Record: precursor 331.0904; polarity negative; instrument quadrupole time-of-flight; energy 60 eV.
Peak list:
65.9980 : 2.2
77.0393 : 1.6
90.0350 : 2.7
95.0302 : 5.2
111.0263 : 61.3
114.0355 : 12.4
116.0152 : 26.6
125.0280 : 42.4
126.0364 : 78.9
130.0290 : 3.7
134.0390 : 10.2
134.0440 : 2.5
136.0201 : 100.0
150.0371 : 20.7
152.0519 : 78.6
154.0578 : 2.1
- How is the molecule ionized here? [M-H]-
- Identify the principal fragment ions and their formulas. 152.0519 C8H7FNO-; 136.0201 C7H3FNO-; 130.0290 C8H4NO-; 126.0364 C6H5FNO-; 125.0280 C6H4FNO-; 95.0302 C6H4F-
- Proposed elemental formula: C17H14F2N2O3
- Compound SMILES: c1cc(F)cc2c1N(C(=O)CNC(=O)c1cccc(F)c1)CCO2
